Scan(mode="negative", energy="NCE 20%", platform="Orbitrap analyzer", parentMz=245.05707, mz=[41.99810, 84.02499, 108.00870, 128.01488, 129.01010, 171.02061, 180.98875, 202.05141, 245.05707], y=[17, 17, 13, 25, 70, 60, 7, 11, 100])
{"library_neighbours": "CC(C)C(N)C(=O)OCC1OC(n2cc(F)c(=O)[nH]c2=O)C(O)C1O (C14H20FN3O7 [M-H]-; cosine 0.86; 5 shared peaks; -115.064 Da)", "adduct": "[M-H]-", "candidate_formulas": "C9H11FN2O5 (-3.5 ppm), C9H14ClF3O2 (+3.7 ppm), C8H17F2O2PS (-4.7 ppm); 12 CHNOPSFCl formulas within 5 ppm", "formula": "C9H11FN2O5", "diagnostic_ions": "41.99810 = cyanate", "class": "Nucleosides, nucleotides, and analogues / 5-deoxyribonucleosides", "name": "doxifluridine", "smiles": "CC1OC(n2cc(F)c(=O)[nH]c2=O)C(O)C1O"}
